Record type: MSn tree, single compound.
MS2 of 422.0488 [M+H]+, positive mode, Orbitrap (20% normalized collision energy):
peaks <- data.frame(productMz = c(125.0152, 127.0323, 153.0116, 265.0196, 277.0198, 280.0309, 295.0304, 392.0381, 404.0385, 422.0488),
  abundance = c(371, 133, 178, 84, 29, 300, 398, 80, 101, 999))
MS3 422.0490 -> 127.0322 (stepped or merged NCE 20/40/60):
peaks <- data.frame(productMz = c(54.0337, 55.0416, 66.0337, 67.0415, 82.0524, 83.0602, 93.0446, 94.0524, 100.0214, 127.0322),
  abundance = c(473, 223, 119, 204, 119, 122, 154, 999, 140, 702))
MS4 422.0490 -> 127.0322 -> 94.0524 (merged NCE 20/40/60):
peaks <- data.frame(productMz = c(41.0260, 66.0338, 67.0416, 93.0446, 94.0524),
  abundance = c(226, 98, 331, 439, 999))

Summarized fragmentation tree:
C19H18Cl2N3O2S+ -(C14H11Cl2NO2)-> C5H7N2S+ -(HS)-> C5H6N2+
Provide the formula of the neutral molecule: C19H17Cl2N3O2S. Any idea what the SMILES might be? O=C(CSc1ncc(CO)n1Cc1ccc(Cl)cc1)Nc1cccc(Cl)c1.
